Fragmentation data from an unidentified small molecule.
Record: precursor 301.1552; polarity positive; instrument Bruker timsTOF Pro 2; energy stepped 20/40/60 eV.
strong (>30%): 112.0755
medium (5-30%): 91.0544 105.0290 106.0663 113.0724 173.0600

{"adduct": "[M+H]+", "formula": "C17H20N2O3", "smiles": "CCN1CC(NC(=O)c2coc3cc(C)c(C)cc23)CC1=O"}
